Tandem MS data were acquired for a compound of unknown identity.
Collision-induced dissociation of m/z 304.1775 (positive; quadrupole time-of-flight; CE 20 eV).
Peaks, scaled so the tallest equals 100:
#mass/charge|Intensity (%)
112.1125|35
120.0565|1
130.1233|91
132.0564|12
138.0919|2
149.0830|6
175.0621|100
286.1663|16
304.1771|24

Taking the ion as [M+H]+, the neutral mass is 304.1775 - 1.0073 = 303.1702 Da.
Of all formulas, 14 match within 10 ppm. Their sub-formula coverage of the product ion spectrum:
C15H21N5O2 +2.3 ppm, 100%
C13H26N3O3P -3.1 ppm, 95%
C14H26ClN3O2 -3.7 ppm, 95%
C15H29NOS2 +3.8 ppm, 93%
C14H25NO6 +6.7 ppm, 93%
Assigned: C15H21N5O2; ppm error +2.3; rings + double bonds 8.
Main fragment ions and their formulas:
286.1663 C15H20N5O+, loss of water (H2O)
175.0621 C8H7N4O+, loss of C7H15NO
132.0564 C7H6N3+, loss of C8H16N2O2
130.1233 C7H16NO+, loss of C8H6N4O
112.1125 C7H14N+, loss of C8H8N4O2
Formula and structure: C15H21N5O2; C(C)(C)(O)C1CCCN1C(=O)NCc1nnc2ccccn12
